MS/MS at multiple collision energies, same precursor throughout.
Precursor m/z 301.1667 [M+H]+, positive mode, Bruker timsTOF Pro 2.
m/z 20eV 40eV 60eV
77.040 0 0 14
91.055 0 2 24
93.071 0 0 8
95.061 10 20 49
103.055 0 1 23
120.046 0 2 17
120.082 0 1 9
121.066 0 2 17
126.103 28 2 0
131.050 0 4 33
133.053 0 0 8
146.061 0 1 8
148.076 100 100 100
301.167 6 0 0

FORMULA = C16H20N4O2
SMILES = CN(Cc1ccn(C)n1)C(=O)C1NCCOc2ccccc21
